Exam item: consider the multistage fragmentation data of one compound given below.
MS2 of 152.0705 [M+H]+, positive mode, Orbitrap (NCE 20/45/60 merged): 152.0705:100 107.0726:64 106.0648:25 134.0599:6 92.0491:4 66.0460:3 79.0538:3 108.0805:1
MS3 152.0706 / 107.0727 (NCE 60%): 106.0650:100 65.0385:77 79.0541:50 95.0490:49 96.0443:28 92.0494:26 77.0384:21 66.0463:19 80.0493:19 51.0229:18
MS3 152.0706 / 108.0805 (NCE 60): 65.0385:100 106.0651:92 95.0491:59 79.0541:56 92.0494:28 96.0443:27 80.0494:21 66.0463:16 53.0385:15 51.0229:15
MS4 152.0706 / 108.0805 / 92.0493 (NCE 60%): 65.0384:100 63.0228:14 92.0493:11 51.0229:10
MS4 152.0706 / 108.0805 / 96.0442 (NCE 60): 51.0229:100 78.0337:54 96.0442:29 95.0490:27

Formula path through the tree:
C8H10NO2+, minus CHO2 gives C7H9N+
C8H10NO2+, minus CO2 gives C7H10N+, minus CH4 gives C6H6N+
Best-fit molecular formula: C8H9NO2
In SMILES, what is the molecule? Cc1ncccc1CC(=O)O
What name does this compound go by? 2-(2-methylpyridin-3-yl)acetic acid
